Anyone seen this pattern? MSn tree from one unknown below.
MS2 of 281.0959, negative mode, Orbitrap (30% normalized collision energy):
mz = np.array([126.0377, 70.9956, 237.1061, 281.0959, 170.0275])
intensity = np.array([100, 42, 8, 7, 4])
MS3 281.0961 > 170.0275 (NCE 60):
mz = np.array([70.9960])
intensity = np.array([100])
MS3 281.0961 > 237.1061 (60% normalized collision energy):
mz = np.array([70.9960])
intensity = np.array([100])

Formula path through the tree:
C13H17N2O3S- -(CO2)-> C12H17N2OS-
1. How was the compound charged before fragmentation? [M-H]-
2. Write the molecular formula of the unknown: C13H18N2O3S
3. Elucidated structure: CCc1nc(C)c(C(=O)N2CCC(C)(C(=O)O)C2)s1
